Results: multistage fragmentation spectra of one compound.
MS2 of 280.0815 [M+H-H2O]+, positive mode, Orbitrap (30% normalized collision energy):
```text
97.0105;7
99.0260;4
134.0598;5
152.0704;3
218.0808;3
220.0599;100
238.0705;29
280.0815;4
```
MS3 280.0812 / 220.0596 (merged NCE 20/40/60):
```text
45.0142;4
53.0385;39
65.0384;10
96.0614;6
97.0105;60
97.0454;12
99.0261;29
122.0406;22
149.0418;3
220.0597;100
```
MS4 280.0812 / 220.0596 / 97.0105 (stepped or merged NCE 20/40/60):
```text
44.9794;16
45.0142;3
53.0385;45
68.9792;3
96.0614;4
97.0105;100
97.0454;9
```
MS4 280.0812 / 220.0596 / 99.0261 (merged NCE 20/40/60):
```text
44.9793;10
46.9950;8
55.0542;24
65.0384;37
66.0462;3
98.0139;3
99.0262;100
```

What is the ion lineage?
C12H15BNO4S+, minus C2H4O2 gives C10H11BNO2S+, minus C5H6BNO2 gives C5H5S+
C12H15BNO4S+, minus C2H4O2 gives C10H11BNO2S+, minus C5H4BNO2 gives C5H7S+
Based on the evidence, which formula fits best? C12H16BNO5S
Canonical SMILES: O=C(O)CC1CCC(NC(=O)Cc2cccs2)B(O)O1
What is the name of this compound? Vaborbactam
